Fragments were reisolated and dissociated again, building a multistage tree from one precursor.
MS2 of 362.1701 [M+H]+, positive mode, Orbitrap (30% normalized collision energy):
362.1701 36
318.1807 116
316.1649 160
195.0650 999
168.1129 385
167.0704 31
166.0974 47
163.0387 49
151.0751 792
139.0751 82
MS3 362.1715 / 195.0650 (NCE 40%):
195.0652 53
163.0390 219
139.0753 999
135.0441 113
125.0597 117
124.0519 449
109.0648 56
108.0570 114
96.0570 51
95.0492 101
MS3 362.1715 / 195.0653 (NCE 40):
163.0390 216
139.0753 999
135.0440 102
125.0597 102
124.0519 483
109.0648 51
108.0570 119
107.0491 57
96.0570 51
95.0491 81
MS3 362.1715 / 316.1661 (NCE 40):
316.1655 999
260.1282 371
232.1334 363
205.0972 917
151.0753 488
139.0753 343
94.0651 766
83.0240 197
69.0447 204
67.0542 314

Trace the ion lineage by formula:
C18H24N3O5+, minus C8H13N3O gives C10H11O4+
C18H24N3O5+, minus C8H13N3O gives C10H11O4+
C18H24N3O5+, minus CH2O2 gives C17H22N3O3+
formula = C18H23N3O5
smiles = COc1cc(OC)cc(C(C(=O)O)N2CCCC(c3nc(C)no3)C2)c1
